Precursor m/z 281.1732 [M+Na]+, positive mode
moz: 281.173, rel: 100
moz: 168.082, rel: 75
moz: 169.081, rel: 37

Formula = C14H26O4
Instrument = Orbitrap ID-X
Collision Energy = NCE 30
